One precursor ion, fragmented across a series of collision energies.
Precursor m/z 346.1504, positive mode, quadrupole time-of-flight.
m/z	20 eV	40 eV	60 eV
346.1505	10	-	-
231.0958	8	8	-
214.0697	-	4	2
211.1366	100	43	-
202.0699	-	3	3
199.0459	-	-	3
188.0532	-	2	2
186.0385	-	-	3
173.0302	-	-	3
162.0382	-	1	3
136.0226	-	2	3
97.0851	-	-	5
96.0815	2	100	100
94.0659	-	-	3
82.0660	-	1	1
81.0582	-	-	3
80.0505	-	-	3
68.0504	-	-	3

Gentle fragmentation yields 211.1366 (C10H16FN4+) as the main ion, while stronger fragmentation makes 96.0815 (C6H10N+) the main ion.
Question: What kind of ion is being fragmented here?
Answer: [M+H]+
Question: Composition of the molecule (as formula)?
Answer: C17H20FN5S
Question: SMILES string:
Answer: FCCn1ncnc1CN1CCCCC1c1nc2ccccc2s1
